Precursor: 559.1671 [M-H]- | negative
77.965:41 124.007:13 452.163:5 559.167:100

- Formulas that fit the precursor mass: C18H31ClF2N8O6S (0.0 ppm), C20H32Cl2F2N6O6 (+2.7 ppm), C19H32F4O14 (+2.8 ppm), C26H32N4O6S2 (-3.5 ppm); 333 CHNOPSFCl formulas within 5 ppm
- What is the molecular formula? C26H32N4O6S2
- Exercise: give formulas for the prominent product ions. 452.163 C24H26N3O4S-, 77.965 NO2S-
- Deduced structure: CCNS(=O)(=O)NC(=O)c1csc(CN(CCCc2ccccc2)C(=O)c2cc(OC)c(C)c(OC)c2)n1
- Instrument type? Orbitrap ID-X
- Energy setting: 20% (normalized)
